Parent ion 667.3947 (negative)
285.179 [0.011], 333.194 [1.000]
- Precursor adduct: [2M-H]-
- How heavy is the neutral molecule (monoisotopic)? 334.2005
- Formula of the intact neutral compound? C17H26N4O3
- MS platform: Bruker timsTOF Pro 2
- Which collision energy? 20/40/60 eV combined
- Collision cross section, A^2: 268.6
